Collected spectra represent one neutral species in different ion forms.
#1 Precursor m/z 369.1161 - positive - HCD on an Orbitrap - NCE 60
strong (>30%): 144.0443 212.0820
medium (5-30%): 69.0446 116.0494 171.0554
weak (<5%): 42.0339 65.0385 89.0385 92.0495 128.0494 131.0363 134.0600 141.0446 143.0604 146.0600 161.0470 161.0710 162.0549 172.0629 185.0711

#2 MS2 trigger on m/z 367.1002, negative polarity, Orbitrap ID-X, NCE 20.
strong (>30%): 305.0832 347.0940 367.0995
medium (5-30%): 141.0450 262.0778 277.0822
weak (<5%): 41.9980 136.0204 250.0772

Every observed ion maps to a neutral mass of 368.1088 from 369.1161 as [M+H]+, 368.1075 from 367.1002 as [M-H]-.
1. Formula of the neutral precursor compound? C19H14F2N4O2
2. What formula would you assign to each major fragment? from the [M+H]+ precursor, 212.0820 C12H10N3O+, 171.0554 C10H7N2O+, 143.0604 C9H7N2+, 116.0494 C8H6N+
3. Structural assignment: c12ccccc1cc(-c1nnc(C)o1)n2CC(=O)Nc1ccc(F)cc1F
